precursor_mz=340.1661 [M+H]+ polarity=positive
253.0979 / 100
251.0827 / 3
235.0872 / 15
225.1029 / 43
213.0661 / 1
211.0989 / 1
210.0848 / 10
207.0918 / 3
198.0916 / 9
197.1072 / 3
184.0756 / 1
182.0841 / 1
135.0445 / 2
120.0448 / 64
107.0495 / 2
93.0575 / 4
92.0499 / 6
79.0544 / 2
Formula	C19H21N3O3
Smiles	Cc1ccc(C(=O)N2CCOCC2)cc1NC(=O)c1cnccc1C
Instrument	Bruker timsTOF Pro 2
Collision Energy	40 eV
Ccs	180.8
